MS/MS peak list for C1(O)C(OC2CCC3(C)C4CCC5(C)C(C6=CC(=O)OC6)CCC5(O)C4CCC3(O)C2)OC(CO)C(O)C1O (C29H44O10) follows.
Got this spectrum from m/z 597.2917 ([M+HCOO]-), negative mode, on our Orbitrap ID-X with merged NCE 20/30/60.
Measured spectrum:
389.2314|1000 (C23H33O5-)
161.0453|900 (C6H9O5-)
71.0136|648 (C3H3O2-)
101.0243|638 (C4H5O3-)
59.0136|629 (C2H3O2-)
89.0243|598 (C3H5O3-)
551.2844|590 (C29H43O10-)
113.0243|481 (C5H5O3-)
119.0349|330 (C4H7O4-)
85.0292|217 (C4H5O2-)
179.0556|188 (C6H11O6-)
73.0294|175 (C3H5O2-)
143.0346|143 (C6H7O4-)
159.0302|128 (C6H7O5-)
44.9979|126 (CHO2-)
597.2893|117
405.2277|70 (C23H33O6-)
